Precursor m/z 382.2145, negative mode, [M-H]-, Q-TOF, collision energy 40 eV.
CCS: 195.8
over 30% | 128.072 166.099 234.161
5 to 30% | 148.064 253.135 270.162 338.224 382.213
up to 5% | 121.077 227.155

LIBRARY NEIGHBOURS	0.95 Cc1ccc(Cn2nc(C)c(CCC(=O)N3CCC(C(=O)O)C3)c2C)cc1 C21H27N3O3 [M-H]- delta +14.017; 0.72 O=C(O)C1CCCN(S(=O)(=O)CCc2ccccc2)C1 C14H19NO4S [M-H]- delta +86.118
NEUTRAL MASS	383.2209
CANDIDATE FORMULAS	C22H29N3O3 (+2.3 ppm), C21H34ClNO3 (-2.5 ppm), C19H39Cl2NS (+9.8 ppm); 48 CHNOPSFCl formulas within 10 ppm
FORMULA	C22H29N3O3
FRAGMENTS	338.224 C21H28N3O-; 270.162 C16H20N3O-; 234.161 C13H20N3O-; 166.099 C8H12N3O-; 128.072 C6H10NO2-
SMILES	Cc1ccc(Cn2nc(C)c(CCC(=O)N3CCC(C)(C(=O)O)C3)c2C)cc1
